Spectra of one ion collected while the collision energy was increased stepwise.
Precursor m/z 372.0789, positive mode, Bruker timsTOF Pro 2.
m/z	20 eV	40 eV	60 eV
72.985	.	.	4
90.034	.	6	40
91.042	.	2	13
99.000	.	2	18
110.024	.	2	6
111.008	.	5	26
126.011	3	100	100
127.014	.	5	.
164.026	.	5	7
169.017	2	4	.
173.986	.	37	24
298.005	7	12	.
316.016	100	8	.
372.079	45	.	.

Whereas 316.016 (C11H11ClN3O4S+) is the most intense fragment under gentle conditions, 126.011 (C6H5ClN+) prevails under harsh ones.
By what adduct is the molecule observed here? [M+H]+. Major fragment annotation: 316.016 C11H11ClN3O4S+; 298.005 C11H9ClN3O3S+; 173.986 C5H4NO4S+; 126.011 C6H5ClN+; 91.042 C6H5N+; 90.034 C6H4N+. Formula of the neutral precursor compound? C15H18ClN3O4S. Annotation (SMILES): CC(C)(C)NS(=O)(=O)c1ccc(C(=O)NCc2ncccc2Cl)o1.
